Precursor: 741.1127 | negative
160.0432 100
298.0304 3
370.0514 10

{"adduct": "[2M-H]-", "formula": "C16H18ClNO5S", "smiles": "O=C(Cc1cc(Cl)c2c(c1)OCCO2)NC1(C(=O)O)CCSCC1", "instrument": "Bruker timsTOF Pro 2", "collision_energy": "60 eV", "ccs": "252.3"}
